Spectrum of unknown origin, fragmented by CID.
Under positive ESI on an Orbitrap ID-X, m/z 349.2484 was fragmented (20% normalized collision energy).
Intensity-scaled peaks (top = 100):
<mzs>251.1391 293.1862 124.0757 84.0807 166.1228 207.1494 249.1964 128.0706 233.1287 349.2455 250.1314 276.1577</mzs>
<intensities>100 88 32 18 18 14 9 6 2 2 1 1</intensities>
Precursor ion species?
[M+H]+
Give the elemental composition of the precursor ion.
C20H33N2O3+
Any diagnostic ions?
84.0807 = tetrahydropyridinium (piperidine type)
What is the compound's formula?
C20H32N2O3
Proposed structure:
C(C)(C)(C)OC(=O)N1CCC(c2cc(OC(C)C)c(N)cc2C)CC1
